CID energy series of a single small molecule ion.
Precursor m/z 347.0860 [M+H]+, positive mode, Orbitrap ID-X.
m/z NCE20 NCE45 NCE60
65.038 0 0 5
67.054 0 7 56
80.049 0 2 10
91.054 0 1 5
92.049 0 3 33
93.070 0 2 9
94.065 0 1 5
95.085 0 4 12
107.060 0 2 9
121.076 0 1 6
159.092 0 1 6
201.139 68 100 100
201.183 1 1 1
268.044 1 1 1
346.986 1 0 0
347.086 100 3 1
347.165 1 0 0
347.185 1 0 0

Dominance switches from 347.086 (C16H20BrN4+) to 201.139 (C13H17N2+) across the collision energy range.
Question: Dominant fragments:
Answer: 201.139 C13H17N2+; 95.085 C7H11+; 92.049 C6H6N+; 67.054 C5H7+
Question: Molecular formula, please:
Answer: C16H19BrN4
Question: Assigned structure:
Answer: Brc1cnn(C2CC3CCC(C2)N3Cc2ccncc2)c1
